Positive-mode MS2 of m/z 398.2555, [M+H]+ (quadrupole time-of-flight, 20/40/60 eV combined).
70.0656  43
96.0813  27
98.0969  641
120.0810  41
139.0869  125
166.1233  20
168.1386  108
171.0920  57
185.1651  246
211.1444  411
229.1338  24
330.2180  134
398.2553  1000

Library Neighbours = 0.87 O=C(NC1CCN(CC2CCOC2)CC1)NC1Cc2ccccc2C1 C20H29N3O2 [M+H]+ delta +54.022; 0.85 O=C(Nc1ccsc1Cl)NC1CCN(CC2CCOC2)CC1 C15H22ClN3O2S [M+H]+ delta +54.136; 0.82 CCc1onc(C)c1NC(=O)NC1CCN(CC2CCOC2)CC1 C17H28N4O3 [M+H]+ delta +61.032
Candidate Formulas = C22H31N5O2 (+1.1 ppm), C17H32ClN9 (+3.3 ppm), C15H36FN7S2 (+6.2 ppm), C27H31N3 (-9.0 ppm); 34 CHNOPSFCl formulas within 10 ppm
Formula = C22H31N5O2
Fragments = 211.1444 C11H19N2O2+, 185.1651 C10H21N2O+, 98.0969 C6H12N+
Rdbe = 10
Smiles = c1(CNC(=O)NC2CCN(CC3CCOC3)CC2)ccc(Cn2cccn2)cc1
